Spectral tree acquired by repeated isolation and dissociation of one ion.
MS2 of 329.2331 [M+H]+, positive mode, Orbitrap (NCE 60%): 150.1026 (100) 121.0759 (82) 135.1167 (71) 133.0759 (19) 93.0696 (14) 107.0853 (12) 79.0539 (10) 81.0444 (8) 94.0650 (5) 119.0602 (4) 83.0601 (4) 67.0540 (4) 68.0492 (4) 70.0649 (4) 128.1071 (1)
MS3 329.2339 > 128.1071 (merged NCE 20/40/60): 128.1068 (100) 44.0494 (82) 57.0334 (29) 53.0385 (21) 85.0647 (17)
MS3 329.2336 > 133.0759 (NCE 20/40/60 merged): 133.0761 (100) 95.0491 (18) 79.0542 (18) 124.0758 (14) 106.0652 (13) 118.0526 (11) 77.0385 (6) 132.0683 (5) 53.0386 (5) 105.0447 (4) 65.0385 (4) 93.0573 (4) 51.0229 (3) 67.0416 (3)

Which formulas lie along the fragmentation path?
C19H29N4O+ -(C11H20N2O)-> C8H9N2+
Composition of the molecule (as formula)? C19H28N4O. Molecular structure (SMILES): O=C(CN1CCCC1c1ccn[nH]1)NC1C2CC3CC(C2)CC1C3. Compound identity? N-(adamantan-2-yl)-2-[2-(1H-pyrazol-5-yl)pyrrolidin-1-yl]acetamide.
